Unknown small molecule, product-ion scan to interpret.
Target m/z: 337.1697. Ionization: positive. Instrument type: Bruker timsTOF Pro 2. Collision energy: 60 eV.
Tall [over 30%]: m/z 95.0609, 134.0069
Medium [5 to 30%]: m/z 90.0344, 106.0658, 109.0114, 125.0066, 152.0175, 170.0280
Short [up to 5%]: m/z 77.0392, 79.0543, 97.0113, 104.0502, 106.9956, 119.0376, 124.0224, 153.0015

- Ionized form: [M+H]+
- Determine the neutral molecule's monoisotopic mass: 336.1620
- Precursor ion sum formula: C16H25N4O2S+
- Assigned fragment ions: 170.0280 C7H8NO2S+; 152.0175 C7H6NOS+; 134.0069 C7H4NS+; 125.0066 C6H5OS+; 109.0114 C6H5S+; 106.0658 C7H8N+; 97.0113 C5H5S+; 95.0609 C5H7N2+
- What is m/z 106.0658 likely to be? C7H8N+
- The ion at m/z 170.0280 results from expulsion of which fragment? C9H17N3
- Which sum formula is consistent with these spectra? C16H24N4O2S
- What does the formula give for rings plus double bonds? 7
- Which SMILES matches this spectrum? Cc1n[nH]cc1CNCc1ccccc1S(=O)(=O)NC(C)(C)C
